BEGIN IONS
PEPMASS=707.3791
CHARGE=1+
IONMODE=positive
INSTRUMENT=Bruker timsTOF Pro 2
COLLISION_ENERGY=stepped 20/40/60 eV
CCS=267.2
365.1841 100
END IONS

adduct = [2M+Na]+
neutral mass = 342.1943
formula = C20H26N2O3
